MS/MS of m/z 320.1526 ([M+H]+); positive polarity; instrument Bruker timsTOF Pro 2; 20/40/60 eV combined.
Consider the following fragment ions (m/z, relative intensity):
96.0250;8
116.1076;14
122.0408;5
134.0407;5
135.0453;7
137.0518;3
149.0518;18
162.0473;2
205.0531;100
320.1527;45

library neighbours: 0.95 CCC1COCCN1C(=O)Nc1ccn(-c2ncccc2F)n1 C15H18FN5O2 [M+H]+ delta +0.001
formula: C15H18FN5O2
name: N-[1-(3-fluoropyridin-2-yl)-1H-pyrazol-3-yl]-3-(propan-2-yloxy)azetidine-1-carboxamide
smiles: CC(C)OC1CN(C(=O)Nc2ccn(-c3ncccc3F)n2)C1
